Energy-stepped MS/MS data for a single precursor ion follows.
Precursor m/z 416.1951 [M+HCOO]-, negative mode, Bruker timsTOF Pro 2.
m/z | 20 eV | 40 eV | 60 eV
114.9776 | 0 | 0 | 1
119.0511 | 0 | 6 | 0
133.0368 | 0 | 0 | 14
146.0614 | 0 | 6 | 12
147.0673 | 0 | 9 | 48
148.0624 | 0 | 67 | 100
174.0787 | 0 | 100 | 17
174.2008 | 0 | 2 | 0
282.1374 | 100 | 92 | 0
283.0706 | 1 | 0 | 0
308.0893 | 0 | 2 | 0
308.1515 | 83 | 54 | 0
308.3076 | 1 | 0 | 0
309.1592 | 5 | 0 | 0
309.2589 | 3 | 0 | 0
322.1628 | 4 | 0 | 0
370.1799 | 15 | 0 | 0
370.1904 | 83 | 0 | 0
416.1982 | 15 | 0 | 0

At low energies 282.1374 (C15H16N5O-) dominates the spectrum; 148.0624 (C6H6N5-) does so at high energies.
Fragments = 370.1904 C19H24N5O3-; 308.1515 C17H18N5O-; 282.1374 C15H16N5O-; 174.0787 C8H8N5-; 148.0624 C6H6N5-; 147.0673 C7H7N4-; 146.0614 C9H8NO-
Formula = C19H25N5O3
Smiles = C(CO)(C(C)O)n1cnc2c(N(C)CCc3ccccc3OC)ncnc21
